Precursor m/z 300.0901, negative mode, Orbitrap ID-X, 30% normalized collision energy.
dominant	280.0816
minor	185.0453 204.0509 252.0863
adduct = [M-H]-
formula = C14H12FN5O2
smiles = Cc1nc2nc(NC(=O)c3ccccc3F)[nH]n2c(=O)c1C
